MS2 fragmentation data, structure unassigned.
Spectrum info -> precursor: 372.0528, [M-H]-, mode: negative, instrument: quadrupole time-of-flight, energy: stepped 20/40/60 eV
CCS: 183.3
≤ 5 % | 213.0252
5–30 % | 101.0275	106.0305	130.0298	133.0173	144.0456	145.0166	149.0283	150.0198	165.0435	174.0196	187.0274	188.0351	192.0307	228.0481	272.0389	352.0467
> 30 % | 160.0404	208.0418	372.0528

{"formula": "C16H14F3NO4S", "smiles": "COC(=O)c1ccc(NC(=O)Cc2ccsc2)c(OCC(F)(F)F)c1"}
